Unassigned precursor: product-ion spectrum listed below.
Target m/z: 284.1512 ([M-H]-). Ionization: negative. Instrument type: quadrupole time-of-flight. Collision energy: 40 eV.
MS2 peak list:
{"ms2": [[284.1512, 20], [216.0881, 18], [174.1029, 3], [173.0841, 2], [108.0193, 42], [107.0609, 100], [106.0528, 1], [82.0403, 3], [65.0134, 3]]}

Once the [M-H]- adduct is accounted for, M = 284.1512 + 1.0073 = 285.1585 Da.
14 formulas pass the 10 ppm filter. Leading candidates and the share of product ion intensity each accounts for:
C15H19N5O -1.7 ppm, 100%
C13H24N3O2P -7.5 ppm, 100%
C14H24ClN3O -8.1 ppm, 98%
Tie-break: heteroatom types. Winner C15H19N5O (-1.7 ppm, RDBE 9); runner-up C13H24N3O2P needs more element kinds.
Main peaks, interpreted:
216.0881 C10H10N5O-, loss of C5H8
108.0193 C4H2N3O-, loss of C11H16N2
107.0609 C6H7N2-, loss of C9H11N3O
65.0134 C3HN2-, loss of C12H17N3O
Which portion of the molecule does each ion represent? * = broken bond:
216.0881 *n1nccc1NC(=O)c1cc(C2CC2)[nH]n1
107.0609 *c1cc(C2CC2)[nH]n1
Confirmed: O=C(Nc1ccnn1C1CCCC1)c1cc(C2CC2)[nH]n1 (C15H19N5O).
